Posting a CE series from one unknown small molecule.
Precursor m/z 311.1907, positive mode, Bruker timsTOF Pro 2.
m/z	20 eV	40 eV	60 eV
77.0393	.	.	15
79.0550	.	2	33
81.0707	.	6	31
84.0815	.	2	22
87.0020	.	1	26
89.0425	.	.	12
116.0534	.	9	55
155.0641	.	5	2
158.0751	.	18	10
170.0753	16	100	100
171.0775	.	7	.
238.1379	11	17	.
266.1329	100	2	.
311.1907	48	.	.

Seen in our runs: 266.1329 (C13H20N3OS+) tops the low-energy scan, 170.0753 (C7H12N3S+) tops the high-energy scan.
Anyone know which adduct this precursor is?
[M+H]+
State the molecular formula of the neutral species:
C15H26N4OS
Elucidated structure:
CN(C)C(=O)C1(CNc2nc(C(C)(C)C)ns2)CCCC1
